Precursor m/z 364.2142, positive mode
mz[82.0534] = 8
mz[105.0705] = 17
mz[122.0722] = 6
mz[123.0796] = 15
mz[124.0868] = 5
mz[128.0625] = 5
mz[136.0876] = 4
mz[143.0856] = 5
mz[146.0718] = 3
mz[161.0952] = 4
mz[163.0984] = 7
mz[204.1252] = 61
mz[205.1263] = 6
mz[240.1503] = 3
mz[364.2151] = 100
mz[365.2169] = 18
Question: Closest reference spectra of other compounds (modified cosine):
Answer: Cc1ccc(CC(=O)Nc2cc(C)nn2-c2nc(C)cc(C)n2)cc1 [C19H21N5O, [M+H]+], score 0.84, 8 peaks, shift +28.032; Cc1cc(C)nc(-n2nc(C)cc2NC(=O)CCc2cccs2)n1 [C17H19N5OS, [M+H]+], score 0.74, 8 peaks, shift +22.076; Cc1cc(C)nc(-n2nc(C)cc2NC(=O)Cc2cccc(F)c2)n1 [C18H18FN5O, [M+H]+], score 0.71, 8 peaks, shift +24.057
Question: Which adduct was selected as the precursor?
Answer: [M+H]+
Question: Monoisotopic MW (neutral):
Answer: 363.2059
Question: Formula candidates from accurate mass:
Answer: C21H25N5O (+2.8 ppm), C18H35ClNO2P (-6.8 ppm), C14H30N5O4P (+9.3 ppm); 29 CHNOPSFCl formulas within 10 ppm
Question: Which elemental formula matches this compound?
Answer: C21H25N5O
Question: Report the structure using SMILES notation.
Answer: n1c(C)cc(-n2nc(C)cc2NC(=O)CCCc2ccc(C)cc2)nc1C
Question: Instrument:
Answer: Bruker timsTOF Pro 2
Question: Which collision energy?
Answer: stepped 20/40/60 eV
Question: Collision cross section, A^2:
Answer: 187.3
